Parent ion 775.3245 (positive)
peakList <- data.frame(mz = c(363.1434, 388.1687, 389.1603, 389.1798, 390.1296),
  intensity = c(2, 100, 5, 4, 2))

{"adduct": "[2M+H]+", "formula": "C20H22FN3O4", "precursor_ion": "C40H45F2N6O8+", "instrument": "Bruker timsTOF Pro 2", "collision_energy": "20 eV", "ccs": "266.5"}
